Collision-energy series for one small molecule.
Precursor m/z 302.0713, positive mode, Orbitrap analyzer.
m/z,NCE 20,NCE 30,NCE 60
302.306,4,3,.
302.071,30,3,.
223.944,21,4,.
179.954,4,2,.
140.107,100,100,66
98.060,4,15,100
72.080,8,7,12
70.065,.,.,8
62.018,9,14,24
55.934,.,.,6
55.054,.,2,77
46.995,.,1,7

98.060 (C5H8NO+) becomes the base peak at high energy, while 140.107 (C8H14NO+) holds that role at low energy.
1. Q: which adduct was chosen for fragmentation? [M+H]+
2. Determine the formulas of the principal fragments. 140.107 C8H14NO+, 98.060 C5H8NO+, 72.080 C4H10N+, 55.054 C4H7+
3. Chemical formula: C14H17Cl2NO2
4. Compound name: 2,4-dichlorophenyl 4-oxo-4-(1-pyrrolidinyl)butyl ether
5. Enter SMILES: Clc1ccc(OCCCC(=O)N2CCCC2)c(Cl)c1
